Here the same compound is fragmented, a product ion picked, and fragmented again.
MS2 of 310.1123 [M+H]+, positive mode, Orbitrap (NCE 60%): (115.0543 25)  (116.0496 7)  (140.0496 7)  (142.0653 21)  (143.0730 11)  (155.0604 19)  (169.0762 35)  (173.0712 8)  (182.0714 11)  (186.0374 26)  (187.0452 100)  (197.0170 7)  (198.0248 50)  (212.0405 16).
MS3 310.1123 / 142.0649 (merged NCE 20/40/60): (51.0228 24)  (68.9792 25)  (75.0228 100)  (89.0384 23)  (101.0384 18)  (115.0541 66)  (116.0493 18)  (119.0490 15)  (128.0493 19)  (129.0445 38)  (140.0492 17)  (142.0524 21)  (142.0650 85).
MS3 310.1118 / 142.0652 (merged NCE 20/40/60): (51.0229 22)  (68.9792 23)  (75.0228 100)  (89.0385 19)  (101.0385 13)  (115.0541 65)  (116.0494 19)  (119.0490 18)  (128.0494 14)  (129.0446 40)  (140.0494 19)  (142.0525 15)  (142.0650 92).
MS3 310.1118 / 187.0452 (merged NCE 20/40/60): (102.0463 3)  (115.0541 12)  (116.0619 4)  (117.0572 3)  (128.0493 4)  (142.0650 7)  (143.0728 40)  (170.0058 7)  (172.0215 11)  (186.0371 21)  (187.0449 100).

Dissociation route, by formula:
C16H16N5S+, minus C6H8N4S gives C10H8N+
C16H16N5S+, minus C6H8N4S gives C10H8N+
Formula	C16H15N5S
Smiles	n12nc(-c3cc(C)nc4ccccc34)sc1nnc2C(C)C
